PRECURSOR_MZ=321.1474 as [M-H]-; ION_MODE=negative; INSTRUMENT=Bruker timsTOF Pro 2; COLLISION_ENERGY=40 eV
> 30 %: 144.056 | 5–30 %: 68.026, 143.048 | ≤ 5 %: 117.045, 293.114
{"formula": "C17H18N6O", "groups": "amide, benzene ring, pyrazole", "smiles": "c1(C(=O)NC2CCCc3c2cnn3C)ccc(-n2cncn2)cc1"}
